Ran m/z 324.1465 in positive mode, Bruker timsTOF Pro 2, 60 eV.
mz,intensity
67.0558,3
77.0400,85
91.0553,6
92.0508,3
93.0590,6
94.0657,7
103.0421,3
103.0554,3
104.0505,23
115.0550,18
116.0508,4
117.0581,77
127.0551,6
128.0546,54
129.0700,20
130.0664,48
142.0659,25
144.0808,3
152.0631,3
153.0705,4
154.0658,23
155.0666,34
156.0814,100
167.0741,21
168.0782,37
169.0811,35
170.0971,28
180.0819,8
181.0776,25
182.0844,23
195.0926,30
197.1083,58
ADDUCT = [M+H]+
FORMULA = C17H17N5O2
DIAGNOSTIC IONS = 77.0400 = phenyl
RDBE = 12
SMILES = c12c(c(Cn3cnc(C(=O)OC)n3)nn1-c1ccccc1)CCC2
